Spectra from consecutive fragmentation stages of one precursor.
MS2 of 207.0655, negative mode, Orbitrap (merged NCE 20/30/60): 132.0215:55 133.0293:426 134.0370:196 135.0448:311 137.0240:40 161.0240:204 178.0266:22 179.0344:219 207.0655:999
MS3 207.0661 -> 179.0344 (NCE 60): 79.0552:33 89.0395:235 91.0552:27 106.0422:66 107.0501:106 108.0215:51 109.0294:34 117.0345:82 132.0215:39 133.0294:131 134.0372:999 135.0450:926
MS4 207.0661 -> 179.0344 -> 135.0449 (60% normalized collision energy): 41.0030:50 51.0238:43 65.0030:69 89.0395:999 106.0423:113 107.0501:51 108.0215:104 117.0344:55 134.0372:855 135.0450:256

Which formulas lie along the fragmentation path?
C11H11O4- -(C2H4)-> C9H7O4- -(CO2)-> C8H7O2-
Adduct: [M-H]-
Formula: C11H12O4
Np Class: Shikimates and Phenylpropanoids; Phenylpropanoids (C6-C3)
Name: Ethyl caffeate
Smiles: CCOC(=O)C=Cc1ccc(O)c(O)c1
